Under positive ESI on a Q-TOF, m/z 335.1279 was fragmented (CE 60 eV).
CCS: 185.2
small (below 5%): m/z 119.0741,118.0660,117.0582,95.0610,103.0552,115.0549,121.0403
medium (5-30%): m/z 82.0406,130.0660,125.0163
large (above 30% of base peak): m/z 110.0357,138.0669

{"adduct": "[M+H]+", "formula": "C16H19ClN4O2", "precursor_ion": "C16H20ClN4O2+", "fragments": "138.0669 C6H8N3O+; 130.0660 C9H8N+; 125.0163 C7H6Cl+; 119.0741 C8H9N+; 118.0660 C8H8N+; 110.0357 C4H4N3O+; 82.0406 C3H4N3+", "diagnostic_ions": "125.0163 = chlorobenzyl", "smiles": "CCn1cc(NC(=O)N2CCOC(c3cccc(Cl)c3)C2)cn1"}
